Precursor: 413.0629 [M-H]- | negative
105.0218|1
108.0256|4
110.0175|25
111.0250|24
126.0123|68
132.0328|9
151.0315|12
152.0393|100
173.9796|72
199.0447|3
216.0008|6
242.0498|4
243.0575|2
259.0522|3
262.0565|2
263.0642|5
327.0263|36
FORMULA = C17H16F2N2O6S
PRECURSOR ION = C17H15F2N2O6S-
SMILES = NC(=O)c1ccc(NS(=O)(=O)c2ccc(OCCCC(=O)O)c(F)c2)c(F)c1
INSTRUMENT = Bruker timsTOF Pro 2
COLLISION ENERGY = 40 eV
CCS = 178.8
